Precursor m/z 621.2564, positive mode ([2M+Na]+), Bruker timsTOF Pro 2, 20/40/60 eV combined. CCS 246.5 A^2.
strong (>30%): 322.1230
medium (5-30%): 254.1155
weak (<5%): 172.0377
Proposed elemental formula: C15H19F2NO3. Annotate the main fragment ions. 254.1155 C14H17NNaO2+. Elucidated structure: C(F)(F)Oc1cc(OC)ccc1C(=O)NCC1(C)CCC1. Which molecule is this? 2-(difluoromethoxy)-4-methoxy-N-[(1-methylcyclobutyl)methyl]benzamide.
